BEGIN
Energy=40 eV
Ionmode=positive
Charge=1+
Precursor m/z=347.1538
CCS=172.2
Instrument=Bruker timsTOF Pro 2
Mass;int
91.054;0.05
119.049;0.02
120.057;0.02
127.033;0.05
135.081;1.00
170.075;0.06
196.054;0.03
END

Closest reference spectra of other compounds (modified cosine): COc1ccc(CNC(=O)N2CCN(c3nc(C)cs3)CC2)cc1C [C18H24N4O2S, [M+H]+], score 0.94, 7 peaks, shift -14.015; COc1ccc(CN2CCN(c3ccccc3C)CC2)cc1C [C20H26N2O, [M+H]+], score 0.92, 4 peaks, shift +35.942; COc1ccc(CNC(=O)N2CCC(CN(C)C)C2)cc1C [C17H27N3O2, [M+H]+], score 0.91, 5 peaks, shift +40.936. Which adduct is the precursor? [M+H]+. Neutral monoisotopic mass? 346.1463. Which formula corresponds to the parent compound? C17H22N4O2S. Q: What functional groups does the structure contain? methoxy, urea, benzene ring, piperazine, thiazole. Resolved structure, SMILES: COc1ccc(CNC(=O)N2CCN(c3nccs3)CC2)cc1C.
